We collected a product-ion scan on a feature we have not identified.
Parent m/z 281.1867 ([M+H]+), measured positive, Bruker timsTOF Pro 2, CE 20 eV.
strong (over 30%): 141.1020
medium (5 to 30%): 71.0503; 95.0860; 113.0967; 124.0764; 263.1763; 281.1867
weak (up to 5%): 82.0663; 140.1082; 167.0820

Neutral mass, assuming [M+H]+: 281.1867 - 1.0073 = 280.1794 Da.
Candidate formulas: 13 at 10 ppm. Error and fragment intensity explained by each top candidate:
C8H24N8OS +0.2 ppm, 92%
C15H24N2O3 +2.6 ppm, 100%
C9H25N6O2P +6.3 ppm, 89%
C8H21FN8O2 +8.1 ppm, 89%
Fragments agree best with C15H24N2O3, which has 5 rings plus double bonds and a +2.6 ppm error.
Fragment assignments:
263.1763 C15H23N2O2+, loss of water (H2O)
167.0820 C8H11N2O2+, loss of C7H14O
141.1020 C7H13N2O+, loss of C8H12O2
124.0764 C7H10NO+, loss of C8H15NO2
113.0967 C7H13O+, loss of C8H12N2O2
95.0860 C7H11+, loss of C8H14N2O3
71.0503 C4H7O+, loss of C11H18N2O2
All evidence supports C15H24N2O3 with the connectivity CCC1OCCCC1C(=O)NCCc1c(C)noc1C.
